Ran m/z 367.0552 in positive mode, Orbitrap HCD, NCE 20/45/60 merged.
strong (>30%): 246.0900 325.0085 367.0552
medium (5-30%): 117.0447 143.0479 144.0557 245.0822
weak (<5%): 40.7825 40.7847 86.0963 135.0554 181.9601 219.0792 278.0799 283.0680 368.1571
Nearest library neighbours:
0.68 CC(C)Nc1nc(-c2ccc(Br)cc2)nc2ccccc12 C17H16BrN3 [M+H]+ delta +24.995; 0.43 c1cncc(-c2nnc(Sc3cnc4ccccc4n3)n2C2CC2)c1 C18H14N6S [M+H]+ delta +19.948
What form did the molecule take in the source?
[M+H]+
Formula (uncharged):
C18H15BrN4
Proposed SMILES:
CCCn1c(-c2ccc(Br)cc2)nc2nc3ccccc3nc21
